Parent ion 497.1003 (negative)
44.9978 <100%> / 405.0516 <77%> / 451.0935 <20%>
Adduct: [M+HCOO]-
Candidate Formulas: C21H19F3N2O4S (+0.7 ppm), C15H21FN4O9S (+1.7 ppm), C32H14F2O (+1.8 ppm), C26H16N2O6 (+2.8 ppm), C12H24F3N6O3PS2 (-4.4 ppm); 183 CHNOPSFCl formulas within 5 ppm
Formula: C21H19F3N2O4S
Name: Rovazolac
Smiles: CCOC(=O)Cn1nc(C(F)(F)F)cc1-c1ccc(-c2cccc(S(C)(=O)=O)c2)cc1
Instrument: Orbitrap ID-X
Collision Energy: NCE 20%
